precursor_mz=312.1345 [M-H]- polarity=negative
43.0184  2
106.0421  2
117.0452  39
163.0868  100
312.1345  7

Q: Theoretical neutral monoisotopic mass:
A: 313.1426
Q: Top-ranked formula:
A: C17H19N3O3
Q: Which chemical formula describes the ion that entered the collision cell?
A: C17H18N3O3-
Q: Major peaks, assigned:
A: 163.0868 C9H11N2O-; 117.0452 C7H5N2-
Q: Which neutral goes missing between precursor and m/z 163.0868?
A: C8H7NO2
Q: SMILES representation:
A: c1(NC(=O)NN=Cc2ccccc2OCC)ccc(OC)cc1
Q: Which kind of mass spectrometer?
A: Orbitrap ID-X
Q: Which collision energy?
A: 15% (normalized)
